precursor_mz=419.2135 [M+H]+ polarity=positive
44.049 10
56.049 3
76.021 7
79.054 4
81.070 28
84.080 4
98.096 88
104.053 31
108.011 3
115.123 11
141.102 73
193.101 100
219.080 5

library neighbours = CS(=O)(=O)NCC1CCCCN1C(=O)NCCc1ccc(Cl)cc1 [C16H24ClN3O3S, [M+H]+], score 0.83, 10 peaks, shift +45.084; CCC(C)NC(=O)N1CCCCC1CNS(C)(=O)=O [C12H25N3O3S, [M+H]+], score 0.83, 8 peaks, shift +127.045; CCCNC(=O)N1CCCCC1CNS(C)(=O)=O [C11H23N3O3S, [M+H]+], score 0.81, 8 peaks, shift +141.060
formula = C18H34N4O3S2
precursor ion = C18H35N4O3S2+
fragments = 193.101 C7H17N2O2S+; 141.102 C7H13N2O+; 115.123 C6H15N2+; 104.053 C4H10NS+; 98.096 C6H12N+; 81.070 C6H9+; 76.021 C2H6NS+; 44.049 C2H6N+
diagnostic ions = 84.080 = tetrahydropyridinium (piperidine type)
smiles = CS(=O)(=O)NCC1CCCCN1C(=O)NCC1(N2CCSCC2)CCCC1
instrument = Orbitrap ID-X
collision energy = NCE 60
